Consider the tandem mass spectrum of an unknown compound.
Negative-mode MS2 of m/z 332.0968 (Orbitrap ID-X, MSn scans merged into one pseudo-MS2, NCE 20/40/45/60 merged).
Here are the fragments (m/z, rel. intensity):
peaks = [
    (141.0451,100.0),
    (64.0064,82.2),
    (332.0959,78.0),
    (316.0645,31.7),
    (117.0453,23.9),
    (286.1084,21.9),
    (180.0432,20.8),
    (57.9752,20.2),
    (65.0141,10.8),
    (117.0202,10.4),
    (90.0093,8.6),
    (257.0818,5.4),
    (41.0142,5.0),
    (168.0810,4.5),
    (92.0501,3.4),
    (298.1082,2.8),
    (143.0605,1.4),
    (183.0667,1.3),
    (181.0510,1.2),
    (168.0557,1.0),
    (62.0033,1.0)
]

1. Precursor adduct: [M-H]-
2. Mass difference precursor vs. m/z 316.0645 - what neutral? CH4
3. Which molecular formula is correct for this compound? C18H15N5S
4. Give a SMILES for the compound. CSc1nc(Nc2ccccc2)c2cnn(-c3ccccc3)c2n1
